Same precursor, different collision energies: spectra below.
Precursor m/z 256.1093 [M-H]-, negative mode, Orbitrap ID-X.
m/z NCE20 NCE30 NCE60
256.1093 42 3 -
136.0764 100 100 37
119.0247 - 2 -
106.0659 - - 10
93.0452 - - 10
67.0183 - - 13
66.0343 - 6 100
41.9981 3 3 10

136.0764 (C8H10NO-) dominates at low energy and 66.0343 (C4H4N-) at high energy.
Fragments	136.0764 C8H10NO-, 106.0659 C7H8N-, 67.0183 C4H3O-, 66.0343 C4H4N-
Formula	C14H15N3O2
Smiles	O=C(Nc1ccncc1)N1CCCC1c1ccco1
